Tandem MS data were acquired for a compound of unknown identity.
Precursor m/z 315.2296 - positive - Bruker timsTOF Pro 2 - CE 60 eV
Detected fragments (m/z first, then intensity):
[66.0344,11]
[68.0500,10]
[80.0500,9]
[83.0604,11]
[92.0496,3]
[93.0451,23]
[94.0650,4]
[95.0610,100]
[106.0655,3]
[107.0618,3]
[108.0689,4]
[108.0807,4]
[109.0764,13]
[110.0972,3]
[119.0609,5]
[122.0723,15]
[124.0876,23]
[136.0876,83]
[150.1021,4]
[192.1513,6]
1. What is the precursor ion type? [M+H]+
2. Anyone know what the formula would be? C17H26N6
3. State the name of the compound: N,6-dimethyl-N-{[(2R,3S)-1-methyl-2-(1-methyl-1H-pyrazol-4-yl)piperidin-3-yl]methyl}pyrimidin-4-amine
4. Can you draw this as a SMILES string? Cc1cc(N(C)CC2CCCN(C)C2c2cnn(C)c2)ncn1
